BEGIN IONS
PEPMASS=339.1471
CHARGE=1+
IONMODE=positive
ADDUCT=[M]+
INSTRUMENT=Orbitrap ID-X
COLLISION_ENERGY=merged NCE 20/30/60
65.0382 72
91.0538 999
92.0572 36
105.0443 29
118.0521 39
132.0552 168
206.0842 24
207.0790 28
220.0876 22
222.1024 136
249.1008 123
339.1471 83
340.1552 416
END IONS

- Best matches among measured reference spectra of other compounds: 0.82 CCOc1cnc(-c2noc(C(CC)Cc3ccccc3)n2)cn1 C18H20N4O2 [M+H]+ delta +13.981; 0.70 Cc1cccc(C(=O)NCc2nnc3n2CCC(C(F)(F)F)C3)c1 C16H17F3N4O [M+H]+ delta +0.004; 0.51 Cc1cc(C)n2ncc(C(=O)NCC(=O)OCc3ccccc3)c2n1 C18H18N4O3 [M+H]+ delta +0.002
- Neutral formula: C21H17N5
- Annotated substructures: aniline nitrogen; benzene ring; imidazole
- Molecular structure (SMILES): n1nc2n(Cc3ccccc3)c3ccccc3n2c1Nc1ccccc1
